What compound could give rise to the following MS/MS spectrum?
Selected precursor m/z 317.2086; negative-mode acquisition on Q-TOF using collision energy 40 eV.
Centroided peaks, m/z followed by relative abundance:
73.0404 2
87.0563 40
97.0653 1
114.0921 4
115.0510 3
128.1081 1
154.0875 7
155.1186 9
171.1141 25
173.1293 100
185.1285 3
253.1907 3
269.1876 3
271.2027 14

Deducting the [M+HCOO]- adduct from the precursor gives 317.2086 - 44.9982 = 272.2104 Da.
Elemental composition C14H28N2O3 (+1.5 ppm, RDBE 2), picked from 2 formulas within 10 ppm.
Product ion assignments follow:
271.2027 C14H27N2O3-, loss of formic acid from the adduct (CH2O2)
173.1293 C8H17N2O2-, loss of C7H12O3
171.1141 C8H15N2O2-, loss of C7H14O3
155.1186 C8H15N2O-, loss of C7H14O4
154.0875 C8H12NO2-, loss of C7H17NO3
114.0921 C6H12NO-, loss of C9H17NO4
87.0563 C3H7N2O-, loss of C12H22O4
Assign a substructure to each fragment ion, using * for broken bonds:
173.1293 *NCC(=O)NCC(O)C(C)(C)C
171.1141 *NC(=O)CNC(=O)CCC(C)C
155.1186 *NCC(=O)NCC(*)C(C)(C)C
154.0875 *C(=O)CNC(=O)CCC(C)C
Answer: C14H28N2O3, CC(C)CCC(=O)NCC(=O)NCC(O)C(C)(C)C
